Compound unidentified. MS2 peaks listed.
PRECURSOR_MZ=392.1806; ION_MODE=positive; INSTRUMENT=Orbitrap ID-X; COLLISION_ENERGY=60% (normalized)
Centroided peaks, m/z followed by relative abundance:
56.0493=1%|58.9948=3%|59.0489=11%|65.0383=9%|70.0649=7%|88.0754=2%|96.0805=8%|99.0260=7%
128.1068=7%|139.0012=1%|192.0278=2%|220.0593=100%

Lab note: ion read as [M+H]+, so M = 392.1806 - 1.0073 = 391.1733 Da.
49 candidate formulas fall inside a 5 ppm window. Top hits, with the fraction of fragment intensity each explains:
C13H26N7O5P +0.1 ppm, 94%
C11H28F2N7O2PS +0.6 ppm, 98%
C20H26FN3O2S +0.9 ppm, 100%
C10H24F3N9O2S +1.9 ppm, 98%
C15H21N9O4 +4.3 ppm, 94%
Top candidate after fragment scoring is C20H26FN3O2S at +0.9 ppm with RDBE 9.
Peak-by-peak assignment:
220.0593 C12H11FNS+, loss of C8H16N2O2
128.1068 C7H14NO+, loss of C13H13FN2OS
96.0805 C6H10N+, loss of C14H17FN2O2S
65.0383 C5H5+, loss of C15H22FN3O2S
59.0489 C3H7O+, loss of C17H20FN3OS
Explained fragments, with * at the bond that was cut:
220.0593 *C(C)(C)c1csc(-c2ccccc2F)n1
128.1068 *C1CCN(CCOC)C1
96.0805 *CCN1CCC(*)C1
59.0489 *CCOC
Annotation: COCCN1CCC(NC(=O)C(C)(C)c2csc(-c3ccccc3F)n2)C1, C20H26FN3O2S
